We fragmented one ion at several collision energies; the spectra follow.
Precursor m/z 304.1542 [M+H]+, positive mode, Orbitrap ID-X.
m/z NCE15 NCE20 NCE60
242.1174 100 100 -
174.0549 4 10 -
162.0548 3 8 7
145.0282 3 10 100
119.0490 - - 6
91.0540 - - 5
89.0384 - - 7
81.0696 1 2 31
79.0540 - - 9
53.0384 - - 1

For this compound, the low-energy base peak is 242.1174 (C15H16NO2+) and the high-energy base peak is 145.0282 (C9H5O2+).
Fragments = 242.1174 C15H16NO2+, 174.0549 C10H8NO2+, 145.0282 C9H5O2+, 81.0696 C6H9+
Formula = C17H21NO4
Smiles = O=C(NCC1(OCCO)CCCC1)c1cc2ccccc2o1
